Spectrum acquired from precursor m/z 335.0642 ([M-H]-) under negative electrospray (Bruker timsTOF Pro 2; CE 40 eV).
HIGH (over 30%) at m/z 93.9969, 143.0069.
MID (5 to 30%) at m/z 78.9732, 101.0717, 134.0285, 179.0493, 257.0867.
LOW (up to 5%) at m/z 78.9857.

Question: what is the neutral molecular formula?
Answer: C13H18ClFN2O3S
Question: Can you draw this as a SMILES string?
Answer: CC(C)(NS(C)(=O)=O)C(=O)NCCc1ccc(F)cc1Cl
Question: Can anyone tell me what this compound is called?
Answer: N-[2-(2-chloro-4-fluorophenyl)ethyl]-2-methanesulfonamido-2-methylpropanamide
